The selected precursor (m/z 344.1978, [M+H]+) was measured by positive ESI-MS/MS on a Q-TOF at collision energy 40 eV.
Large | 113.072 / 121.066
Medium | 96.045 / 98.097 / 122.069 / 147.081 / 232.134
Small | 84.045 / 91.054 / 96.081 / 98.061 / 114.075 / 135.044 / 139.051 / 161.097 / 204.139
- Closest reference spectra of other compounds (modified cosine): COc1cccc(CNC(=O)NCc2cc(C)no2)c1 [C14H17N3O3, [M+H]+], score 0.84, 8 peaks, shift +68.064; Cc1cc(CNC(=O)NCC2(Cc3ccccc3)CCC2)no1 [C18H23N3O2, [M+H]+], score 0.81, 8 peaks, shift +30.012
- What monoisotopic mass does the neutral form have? 343.1896
- Possible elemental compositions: C12H25N9OS (+0.7 ppm), C18H30ClNO3 (-2.6 ppm), C19H25N3O3 (+2.7 ppm), C17H22FN7 (-4.5 ppm); 40 CHNOPSFCl formulas within 10 ppm
- Assigned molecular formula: C19H25N3O3
- Substructures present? methoxy; urea; benzene ring
- Report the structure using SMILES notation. COc1ccc(C2CCCCCN2C(=O)NCc2cc(C)on2)cc1
- Assigned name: 2-(4-methoxyphenyl)-N-[(5-methyl-1,2-oxazol-3-yl)methyl]azepane-1-carboxamide
